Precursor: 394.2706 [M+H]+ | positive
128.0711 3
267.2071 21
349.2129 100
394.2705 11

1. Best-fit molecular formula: C21H35N3O4
2. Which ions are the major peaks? 349.2129 C19H29N2O4+, 267.2071 C15H27N2O2+, 128.0711 C6H10NO2+
3. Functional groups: amide, piperidine, morpholine
4. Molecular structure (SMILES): CCCC1CC1C(=O)N1CCOC2(CCN(C(=O)CCC(=O)NCC)CC2)C1
5. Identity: rac-N-ethyl-4-oxo-4-{4-[(1R,2R)-2-propylcyclopropanecarbonyl]-1-oxa-4,9-diazaspiro[5.5]undecan-9-yl}butanamide
6. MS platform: Bruker timsTOF Pro 2
7. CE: 20 eV
8. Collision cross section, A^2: 203.7
